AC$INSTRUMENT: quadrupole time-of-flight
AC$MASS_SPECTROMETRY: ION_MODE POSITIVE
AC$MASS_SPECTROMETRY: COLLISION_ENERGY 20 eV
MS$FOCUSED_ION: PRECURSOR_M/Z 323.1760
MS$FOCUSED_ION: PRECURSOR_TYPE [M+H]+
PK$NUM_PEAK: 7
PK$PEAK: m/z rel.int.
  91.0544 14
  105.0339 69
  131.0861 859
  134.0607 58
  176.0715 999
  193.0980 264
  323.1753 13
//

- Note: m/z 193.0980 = C10H13N2O2+
- Which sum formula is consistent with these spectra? C20H22N2O2
- RDBE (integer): 11
- Molecular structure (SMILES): O=C(CCNC(=O)c1ccccc1)NC1CCCc2ccccc21
